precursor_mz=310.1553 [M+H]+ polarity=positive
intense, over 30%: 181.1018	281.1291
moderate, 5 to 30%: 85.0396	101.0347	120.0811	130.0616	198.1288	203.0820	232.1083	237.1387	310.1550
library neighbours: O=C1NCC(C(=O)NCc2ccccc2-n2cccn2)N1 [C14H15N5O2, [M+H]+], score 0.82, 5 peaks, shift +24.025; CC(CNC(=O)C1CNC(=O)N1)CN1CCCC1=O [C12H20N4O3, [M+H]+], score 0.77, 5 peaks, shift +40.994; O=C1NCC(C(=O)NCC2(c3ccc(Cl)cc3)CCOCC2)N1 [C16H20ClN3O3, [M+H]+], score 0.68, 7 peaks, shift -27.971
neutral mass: 309.1477
candidate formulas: C10H21ClFN7O (0.0 ppm), C18H19N3O2 (+1.0 ppm), C15H20FN3O3 (-2.7 ppm), C10H23N5O4S (+3.1 ppm), C16H24NO3P (-4.4 ppm); 27 CHNOPSFCl formulas within 10 ppm
formula: C18H19N3O2
precursor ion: C18H20N3O2+
fragments: 281.1291 C17H17N2O2+, 237.1387 C16H17N2+, 232.1083 C12H14N3O2+, 203.0820 C11H11N2O2+, 198.1288 C14H16N+, 181.1018 C14H13+, 101.0347 C3H5N2O2+, 85.0396 C3H5N2O+
neutral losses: C6H6 (benzene) to 232.1083
groups: amide, urea, benzene ring
smiles: c1(C(CNC(=O)C2CNC(=O)N2)c2ccccc2)ccccc1
instrument: Bruker timsTOF Pro 2
collision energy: 20 eV
ccs: 172.6
